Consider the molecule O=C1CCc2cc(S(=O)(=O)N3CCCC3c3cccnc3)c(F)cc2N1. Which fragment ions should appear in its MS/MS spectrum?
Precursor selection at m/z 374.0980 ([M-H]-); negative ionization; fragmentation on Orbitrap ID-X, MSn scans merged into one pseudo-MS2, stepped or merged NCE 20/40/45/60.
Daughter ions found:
strong (>30%): 179.039 374.098 [C18H17FN3O3S-] 163.044 166.031 148.040 150.036 [C8H5FNO-]
medium (5-30%): 164.052 [C9H7FNO-] 41.998 [CNO-] 151.044 134.041 [C8H5FN-] 104.014 162.036 [C9H5FNO-]
